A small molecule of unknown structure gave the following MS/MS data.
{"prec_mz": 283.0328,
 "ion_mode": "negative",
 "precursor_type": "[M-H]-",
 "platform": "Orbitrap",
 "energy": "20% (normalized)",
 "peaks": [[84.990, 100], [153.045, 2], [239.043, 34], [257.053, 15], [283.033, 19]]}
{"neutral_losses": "CO2 (carbon dioxide) to 239.043", "formula": "C12H7F3N2O3", "smiles": "O(c1ccc(-c2cncc(C(=O)O)n2)cc1)C(F)(F)F"}
